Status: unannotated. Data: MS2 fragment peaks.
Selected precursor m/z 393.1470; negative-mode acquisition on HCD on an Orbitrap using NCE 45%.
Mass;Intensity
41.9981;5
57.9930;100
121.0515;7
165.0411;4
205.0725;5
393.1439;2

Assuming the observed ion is [M-H]-, M is 393.1470 + 1.0073 = 394.1543 Da.
Elemental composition C20H19FN6O2 (-2.7 ppm, RDBE 14), picked from 63 formulas within 5 ppm.
Can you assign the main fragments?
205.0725 C9H9N4O2-, loss of C11H9FN2
165.0411 C6H5N4O2-, loss of C14H13FN2
121.0515 C5H5N4-, loss of C15H13FN2O2
57.9930 CNO2-, loss of C19H18FN5
41.9981 CNO-, loss of C19H18FN5O; cyanate
Into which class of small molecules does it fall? Organoheterocyclic compounds > Quinolines and derivatives > Haloquinolines
Taken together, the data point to Nanatinostat (C20H19FN6O2; O=C(NO)c1cnc(N2CC3C(C2)C3NCc2ccc3cc(F)ccc3n2)nc1).
